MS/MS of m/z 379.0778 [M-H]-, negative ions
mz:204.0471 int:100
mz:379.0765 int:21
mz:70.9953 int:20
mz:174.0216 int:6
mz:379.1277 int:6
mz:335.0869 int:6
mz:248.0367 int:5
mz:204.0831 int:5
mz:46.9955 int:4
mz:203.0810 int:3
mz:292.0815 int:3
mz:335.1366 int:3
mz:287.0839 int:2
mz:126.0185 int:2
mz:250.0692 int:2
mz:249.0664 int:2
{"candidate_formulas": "C17H15ClF2N4O2 (-0.2 ppm), C11H23Cl2FN4O3S (-0.3 ppm), C17H20N2O4S2 (-3.6 ppm), C18H10F2N6O2 (+4.6 ppm); 84 CHNOPSFCl formulas within 5 ppm", "formula": "C17H20N2O4S2", "fragments": "335.0869 C16H19N2O2S2-; 174.0216 C6H8NO3S-; 70.9953 C3H3S-", "smiles": "c1cc(OC)cc(-c2nc(C)c(C(=O)NC(CCSC)C(=O)O)s2)c1", "instrument": "Orbitrap ID-X", "collision_energy": "20% (normalized)"}
